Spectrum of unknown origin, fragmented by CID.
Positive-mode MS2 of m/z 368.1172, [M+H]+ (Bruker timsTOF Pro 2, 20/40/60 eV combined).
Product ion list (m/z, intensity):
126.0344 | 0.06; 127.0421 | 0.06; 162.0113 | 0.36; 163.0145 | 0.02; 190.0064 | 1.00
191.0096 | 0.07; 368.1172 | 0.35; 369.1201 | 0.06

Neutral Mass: 367.1088
Precursor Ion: C20H19ClN3O2+
Formula: C20H18ClN3O2
Groups: amide, phenol, aniline nitrogen, benzene ring, pyridine, piperazine, aryl chloride
Smiles: O=C(c1ccc(Cl)c2cccnc12)N1CCN(c2ccccc2O)CC1
